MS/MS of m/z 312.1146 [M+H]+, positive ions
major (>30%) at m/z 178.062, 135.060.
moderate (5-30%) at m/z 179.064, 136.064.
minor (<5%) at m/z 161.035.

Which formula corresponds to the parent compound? C17H14FN3O2
Major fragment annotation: 178.062 C8H8N3O2+, 161.035 C8H5N2O2+, 135.060 C9H8F+
Elucidated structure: O=C(NC1CCc2ccc(F)cc21)c1ccc2[nH]c(=O)[nH]c2c1
Instrument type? Bruker timsTOF Pro 2
Which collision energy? 20 eV
CCS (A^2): 177.9
